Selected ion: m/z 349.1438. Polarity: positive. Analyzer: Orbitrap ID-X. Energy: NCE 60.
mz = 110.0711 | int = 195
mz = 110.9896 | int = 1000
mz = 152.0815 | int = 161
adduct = [M+H]+
formula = C15H20N6O2S
fragments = 110.9896 C5H3OS+
smiles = C(NC(=O)c1ccsc1)c1nc(N(C)C)nc(N2CCOCC2)n1
